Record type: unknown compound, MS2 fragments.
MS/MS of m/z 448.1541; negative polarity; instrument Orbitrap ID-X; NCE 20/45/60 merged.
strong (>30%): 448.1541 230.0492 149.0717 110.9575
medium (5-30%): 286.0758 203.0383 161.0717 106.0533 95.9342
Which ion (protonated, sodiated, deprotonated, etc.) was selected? [M-H]-. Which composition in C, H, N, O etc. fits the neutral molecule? C24H24ClN5O2. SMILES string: CC(=O)Nc1ccc(NC(=O)C2CCCN(c3ccc(-c4ccc(Cl)cc4)nn3)C2)cc1.
